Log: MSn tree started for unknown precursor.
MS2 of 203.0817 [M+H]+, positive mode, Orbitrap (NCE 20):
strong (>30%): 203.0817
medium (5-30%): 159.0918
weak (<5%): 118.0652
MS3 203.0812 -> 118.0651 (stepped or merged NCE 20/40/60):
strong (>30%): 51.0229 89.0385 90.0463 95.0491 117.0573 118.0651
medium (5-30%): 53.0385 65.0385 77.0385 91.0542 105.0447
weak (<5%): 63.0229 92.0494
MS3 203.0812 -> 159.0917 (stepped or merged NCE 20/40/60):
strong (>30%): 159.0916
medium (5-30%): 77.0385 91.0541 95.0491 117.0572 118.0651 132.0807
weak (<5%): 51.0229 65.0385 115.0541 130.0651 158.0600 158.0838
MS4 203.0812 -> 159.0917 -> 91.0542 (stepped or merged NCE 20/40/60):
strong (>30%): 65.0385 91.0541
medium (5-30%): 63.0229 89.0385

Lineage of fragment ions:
C11H11N2O2+ -(CO2)-> C10H11N2+
State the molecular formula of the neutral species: C11H10N2O2. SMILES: c1ccccc1-n1ncc(C(=O)O)c1C.
